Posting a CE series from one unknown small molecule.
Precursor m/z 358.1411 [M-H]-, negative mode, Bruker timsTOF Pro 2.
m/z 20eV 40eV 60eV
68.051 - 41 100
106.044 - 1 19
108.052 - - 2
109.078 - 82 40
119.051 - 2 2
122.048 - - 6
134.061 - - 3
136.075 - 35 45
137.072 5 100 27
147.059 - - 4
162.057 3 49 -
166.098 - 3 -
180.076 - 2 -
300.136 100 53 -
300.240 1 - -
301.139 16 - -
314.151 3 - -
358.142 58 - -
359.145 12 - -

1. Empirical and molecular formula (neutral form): C18H21N3O5
2. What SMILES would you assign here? Cc1nn(C)c(=O)c(C(=O)NCCc2ccc(OCC(=O)O)cc2)c1C
